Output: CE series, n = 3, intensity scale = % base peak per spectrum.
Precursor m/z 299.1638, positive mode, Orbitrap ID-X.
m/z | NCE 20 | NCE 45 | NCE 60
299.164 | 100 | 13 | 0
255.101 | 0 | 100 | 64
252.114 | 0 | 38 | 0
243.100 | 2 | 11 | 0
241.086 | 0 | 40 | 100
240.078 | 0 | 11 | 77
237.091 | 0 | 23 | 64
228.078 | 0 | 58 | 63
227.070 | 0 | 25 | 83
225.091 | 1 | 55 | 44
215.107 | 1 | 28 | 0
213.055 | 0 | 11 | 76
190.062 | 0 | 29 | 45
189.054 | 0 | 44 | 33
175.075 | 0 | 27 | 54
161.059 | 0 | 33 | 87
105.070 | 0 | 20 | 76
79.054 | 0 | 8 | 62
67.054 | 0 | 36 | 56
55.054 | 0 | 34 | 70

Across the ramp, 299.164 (C19H23O3+) is the base peak at the low end and 241.086 (C15H13O3+) at the high end.
Adduct: [M+H-H2O]+
Fragments: 255.101 C16H15O3+; 252.114 C17H16O2+; 243.100 C15H15O3+; 241.086 C15H13O3+; 240.078 C15H12O3+; 237.091 C16H13O2+; 228.078 C14H12O3+; 227.070 C14H11O3+
Formula: C19H24O4
Class: Organic oxygen compounds > Organooxygen compounds > Carbonyl compounds
Np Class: Polyketides / Aromatic polyketides
Smiles: CCC(C)C=C(C)C=CC(=O)Cc1cc(O)c(C)c(O)c1C=O
Name: 6-[(3E,5E,7S)-5,7-dimethyl-2-oxonona-3,5-dienyl]-2,4-dihydroxy-3-methylbenzaldehyde
Reported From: Penicillium sclerotiorum, Aspergillus nidulans
